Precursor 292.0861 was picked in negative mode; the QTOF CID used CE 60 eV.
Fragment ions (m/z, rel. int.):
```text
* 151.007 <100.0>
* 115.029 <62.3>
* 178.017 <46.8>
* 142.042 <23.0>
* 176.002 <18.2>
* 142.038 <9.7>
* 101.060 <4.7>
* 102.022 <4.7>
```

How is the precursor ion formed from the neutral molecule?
[M-H]-
Chemical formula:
C14H16ClN3O2
Contained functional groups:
ester; aniline nitrogen; benzene ring; pyrimidine; aryl chloride
Structural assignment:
n1cnc2cc(Cl)ccc2c1NCC(C)C(=O)OCC
